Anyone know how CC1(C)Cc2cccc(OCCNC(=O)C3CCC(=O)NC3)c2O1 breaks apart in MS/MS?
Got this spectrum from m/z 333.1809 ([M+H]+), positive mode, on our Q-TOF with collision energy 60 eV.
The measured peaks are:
- 84.080 (3) C5H10N+
- 86.060 (8) C4H8NO+
- 91.054 (2) C7H7+
- 98.060 (27) C5H8NO+
- 112.076 (26) C6H10NO+
- 140.071 (100) C7H10NO2+
- 149.061 (6) C9H9O2+
CCS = 174.4
